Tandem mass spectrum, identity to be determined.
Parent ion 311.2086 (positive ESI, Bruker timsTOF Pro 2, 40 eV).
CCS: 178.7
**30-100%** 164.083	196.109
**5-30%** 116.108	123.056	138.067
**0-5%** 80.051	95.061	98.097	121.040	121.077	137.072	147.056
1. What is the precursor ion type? [M+H]+
2. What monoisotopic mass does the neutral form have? 310.2005
3. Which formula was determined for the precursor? C15H27N4O3+
4. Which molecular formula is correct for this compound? C15H26N4O3
5. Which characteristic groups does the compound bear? methoxy; urea; pyrazole
6. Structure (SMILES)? COCCn1nc(C)c(NC(=O)N2CCCOC(C)C2)c1C
7. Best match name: N-[1-(2-methoxyethyl)-3,5-dimethyl-1H-pyrazol-4-yl]-2-methyl-1,4-oxazepane-4-carboxamide
